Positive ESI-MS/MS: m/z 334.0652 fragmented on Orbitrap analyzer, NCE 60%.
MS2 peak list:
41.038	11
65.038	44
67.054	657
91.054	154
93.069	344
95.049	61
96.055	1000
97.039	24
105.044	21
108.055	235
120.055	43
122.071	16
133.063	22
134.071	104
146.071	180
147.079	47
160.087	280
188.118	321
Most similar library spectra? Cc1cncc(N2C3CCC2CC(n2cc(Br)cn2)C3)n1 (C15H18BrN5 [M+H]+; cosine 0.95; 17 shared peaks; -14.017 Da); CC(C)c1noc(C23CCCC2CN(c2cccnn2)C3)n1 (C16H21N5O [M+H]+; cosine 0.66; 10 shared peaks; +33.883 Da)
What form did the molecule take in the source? [M+H]+
What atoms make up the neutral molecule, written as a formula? C14H16BrN5
Which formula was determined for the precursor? C14H17BrN5+
Interpreted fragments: 96.055 C4H6N3+; 93.069 C7H9+; 67.054 C5H7+
Molecular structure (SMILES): Brc1cnn(C2CC3CCC(C2)N3c2ncccn2)c1
